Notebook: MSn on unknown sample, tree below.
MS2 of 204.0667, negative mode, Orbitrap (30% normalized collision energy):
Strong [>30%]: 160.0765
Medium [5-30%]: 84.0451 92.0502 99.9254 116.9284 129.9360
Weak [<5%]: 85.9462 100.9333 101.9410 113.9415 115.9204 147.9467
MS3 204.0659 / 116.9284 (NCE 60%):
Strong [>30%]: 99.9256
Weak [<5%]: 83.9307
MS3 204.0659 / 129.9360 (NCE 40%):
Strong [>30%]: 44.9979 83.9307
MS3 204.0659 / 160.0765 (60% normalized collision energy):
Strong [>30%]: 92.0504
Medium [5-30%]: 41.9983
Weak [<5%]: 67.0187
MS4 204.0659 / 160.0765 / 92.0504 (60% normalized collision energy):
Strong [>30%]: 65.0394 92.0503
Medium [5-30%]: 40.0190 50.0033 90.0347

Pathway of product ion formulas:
C11H10NO3-, minus CO2 gives C10H10NO-, minus C4H4O gives C6H6N-
Q: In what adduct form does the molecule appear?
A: [M-H]-
Q: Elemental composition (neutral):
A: C11H11NO3
Q: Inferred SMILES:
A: O=C(O)c1cccc(NC(=O)C2CC2)c1
Q: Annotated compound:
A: 3-[(cyclopropylcarbonyl)amino]benzoic acid
